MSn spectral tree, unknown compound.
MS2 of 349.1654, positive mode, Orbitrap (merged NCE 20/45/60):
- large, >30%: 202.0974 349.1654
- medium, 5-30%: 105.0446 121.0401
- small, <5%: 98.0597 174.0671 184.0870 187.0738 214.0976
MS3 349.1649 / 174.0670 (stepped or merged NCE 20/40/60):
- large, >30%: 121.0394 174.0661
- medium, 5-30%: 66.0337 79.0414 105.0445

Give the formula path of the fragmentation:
C20H21N4O2+, minus C11H13NO gives C9H8N3O+
Q: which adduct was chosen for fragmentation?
[M+H]+
Formula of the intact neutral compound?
C20H20N4O2
Please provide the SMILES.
CCc1cc(=O)n(CC(=O)Nc2ccccc2C)c(-c2ccncc2)n1
